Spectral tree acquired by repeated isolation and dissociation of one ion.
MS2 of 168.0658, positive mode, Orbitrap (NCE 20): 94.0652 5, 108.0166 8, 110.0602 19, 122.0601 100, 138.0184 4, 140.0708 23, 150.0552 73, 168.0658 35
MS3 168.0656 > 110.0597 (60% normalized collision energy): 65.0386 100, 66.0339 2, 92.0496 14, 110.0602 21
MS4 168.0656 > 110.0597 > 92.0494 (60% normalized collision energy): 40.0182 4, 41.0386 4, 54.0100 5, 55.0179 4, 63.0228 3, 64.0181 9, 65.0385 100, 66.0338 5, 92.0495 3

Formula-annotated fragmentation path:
C8H10NO3+ -(C2H2O2)-> C6H8NO+ -(H2O)-> C6H6N+
1. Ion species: [M+H]+
2. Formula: C8H9NO3
3. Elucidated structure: Cc1cccn(CC(=O)O)c1=O
